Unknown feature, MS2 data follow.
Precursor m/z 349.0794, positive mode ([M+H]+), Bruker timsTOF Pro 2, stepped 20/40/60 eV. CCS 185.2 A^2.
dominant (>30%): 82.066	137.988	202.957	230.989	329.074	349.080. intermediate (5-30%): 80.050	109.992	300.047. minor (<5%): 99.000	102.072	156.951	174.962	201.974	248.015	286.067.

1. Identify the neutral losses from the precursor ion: FH (hydrogen fluoride) to 329.074
2. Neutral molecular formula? C14H18ClFN2O3S
3. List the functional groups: amide; secondary amine; benzene ring; piperidine; aryl chloride
4. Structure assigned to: 2-chloro-5-(ethanesulfonyl)-N-(3-fluoropiperidin-4-yl)benzamide
5. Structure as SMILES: CCS(=O)(=O)c1ccc(Cl)c(C(=O)NC2CCNCC2F)c1
